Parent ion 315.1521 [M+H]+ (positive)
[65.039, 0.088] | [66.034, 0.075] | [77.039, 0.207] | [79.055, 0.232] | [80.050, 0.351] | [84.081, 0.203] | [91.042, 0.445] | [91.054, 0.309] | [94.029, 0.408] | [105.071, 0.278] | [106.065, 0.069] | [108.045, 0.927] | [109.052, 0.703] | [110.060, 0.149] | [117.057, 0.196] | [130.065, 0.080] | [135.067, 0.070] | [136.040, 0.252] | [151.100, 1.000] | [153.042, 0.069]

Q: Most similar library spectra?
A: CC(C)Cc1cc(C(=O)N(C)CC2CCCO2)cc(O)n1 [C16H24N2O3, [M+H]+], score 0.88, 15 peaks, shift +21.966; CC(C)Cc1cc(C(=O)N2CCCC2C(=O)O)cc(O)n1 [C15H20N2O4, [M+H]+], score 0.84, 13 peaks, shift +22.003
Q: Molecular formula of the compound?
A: C15H20F2N2O3
Q: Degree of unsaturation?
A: 6
Q: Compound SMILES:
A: CC(C)Cc1cc(C(=O)N2CC(F)(F)CC2CO)cc(O)n1
Q: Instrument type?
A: Bruker timsTOF Pro 2
Q: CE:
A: 60 eV
Q: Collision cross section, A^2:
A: 176.8
